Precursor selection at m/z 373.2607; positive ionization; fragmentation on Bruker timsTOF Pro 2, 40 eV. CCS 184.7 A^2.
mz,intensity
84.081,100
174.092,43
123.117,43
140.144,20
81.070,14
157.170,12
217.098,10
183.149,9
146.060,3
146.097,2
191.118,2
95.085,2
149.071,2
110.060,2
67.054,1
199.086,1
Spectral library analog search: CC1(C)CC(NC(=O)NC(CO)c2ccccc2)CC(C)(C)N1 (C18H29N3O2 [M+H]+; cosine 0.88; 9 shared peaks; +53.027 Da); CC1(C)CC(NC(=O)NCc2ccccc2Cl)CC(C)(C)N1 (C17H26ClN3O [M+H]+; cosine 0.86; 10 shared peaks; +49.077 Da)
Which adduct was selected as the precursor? [M+H]+
What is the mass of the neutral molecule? 372.2525
Give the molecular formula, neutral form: C21H32N4O2
Precursor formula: C21H33N4O2+
RDBE: 8
What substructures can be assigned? amide, secondary amine, urea, benzene ring, piperidine
Structure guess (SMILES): CC1(C)CC(NC(=O)NCc2cccc(NC(=O)C3CC3)c2)CC(C)(C)N1
